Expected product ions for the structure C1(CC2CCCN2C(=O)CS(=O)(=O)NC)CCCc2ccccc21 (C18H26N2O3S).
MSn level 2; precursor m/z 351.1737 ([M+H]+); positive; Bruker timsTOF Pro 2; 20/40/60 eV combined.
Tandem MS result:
70.0663/9 91.0549/29 96.0814/19 98.0607/10 112.0765/9 117.0704/15 128.0626/7 129.0704/16 131.0863/100 143.0863/8 176.0385/14 199.1491/7 240.1753/7 256.1701/8 320.1321/94 351.1744/30
